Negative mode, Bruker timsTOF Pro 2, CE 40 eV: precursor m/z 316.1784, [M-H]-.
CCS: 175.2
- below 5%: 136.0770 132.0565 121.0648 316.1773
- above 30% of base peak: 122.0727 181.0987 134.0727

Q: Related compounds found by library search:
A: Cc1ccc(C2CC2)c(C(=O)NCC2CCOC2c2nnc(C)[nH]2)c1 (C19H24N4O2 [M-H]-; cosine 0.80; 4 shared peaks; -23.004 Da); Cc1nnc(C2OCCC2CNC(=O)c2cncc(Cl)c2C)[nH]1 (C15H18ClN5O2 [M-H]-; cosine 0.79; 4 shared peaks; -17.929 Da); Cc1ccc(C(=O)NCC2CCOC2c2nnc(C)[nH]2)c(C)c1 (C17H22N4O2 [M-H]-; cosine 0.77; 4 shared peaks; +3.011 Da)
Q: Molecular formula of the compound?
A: C16H23N5O2
Q: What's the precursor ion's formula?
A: C16H22N5O2-
Q: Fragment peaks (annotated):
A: 181.0987 C9H13N2O2-, 136.0770 C8H10NO-, 134.0727 C7H8N3-, 132.0565 C7H6N3-, 122.0727 C6H8N3-
Q: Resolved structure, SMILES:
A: Cc1nc(C2CCCN2C(=O)C23CCCCC2NC(=O)C3)n[nH]1
